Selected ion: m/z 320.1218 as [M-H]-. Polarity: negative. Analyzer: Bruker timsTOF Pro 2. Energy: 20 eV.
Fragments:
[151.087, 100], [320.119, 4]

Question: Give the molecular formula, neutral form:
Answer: C16H17F2N3O2
Question: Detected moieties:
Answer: amide, benzene ring, pyrazole, aryl fluoride
Question: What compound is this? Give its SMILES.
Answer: O=C(NCc1cc(F)ccc1F)C1CCCOC1c1cn[nH]c1
Question: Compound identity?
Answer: (2R,3R)-N-[(2,5-difluorophenyl)methyl]-2-(1H-pyrazol-4-yl)oxane-3-carboxamide
